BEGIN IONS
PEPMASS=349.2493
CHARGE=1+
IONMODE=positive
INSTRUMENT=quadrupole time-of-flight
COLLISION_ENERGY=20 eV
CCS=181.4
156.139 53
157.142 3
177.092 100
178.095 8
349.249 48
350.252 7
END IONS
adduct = [M+H]+
formula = C20H32N2O3
smiles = COc1cc2c(cc1CNCC1CCN(CC(C)O)CC1)OC(C)C2
name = 1-[4-({[(5-methoxy-2-methyl-2,3-dihydro-1-benzofuran-6-yl)methyl]amino}methyl)piperidin-1-yl]propan-2-ol
